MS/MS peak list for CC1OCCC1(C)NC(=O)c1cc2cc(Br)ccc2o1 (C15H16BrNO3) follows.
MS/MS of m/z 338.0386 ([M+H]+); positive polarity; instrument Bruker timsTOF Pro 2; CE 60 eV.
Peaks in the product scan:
(88.031 5.1) = C7H4+
(90.047 3.4) = C7H6+
(99.081 5.2) = C6H11O+
(118.042 21.9) = C8H6O+
(166.949 100.0) = C7H4Br+
(222.939 43.0) = C9H4BrO2+
